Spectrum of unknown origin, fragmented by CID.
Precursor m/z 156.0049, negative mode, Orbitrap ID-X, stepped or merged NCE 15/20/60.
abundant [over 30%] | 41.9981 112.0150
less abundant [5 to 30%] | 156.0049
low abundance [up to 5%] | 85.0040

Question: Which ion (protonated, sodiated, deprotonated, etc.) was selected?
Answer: [M-H]-
Question: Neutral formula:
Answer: C4H3N3O4
Question: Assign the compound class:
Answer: Triazines / Triazinones
Question: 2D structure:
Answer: O=C(O)c1nc(=O)[nH]c(=O)[nH]1
Question: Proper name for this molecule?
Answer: Oxonic Acid
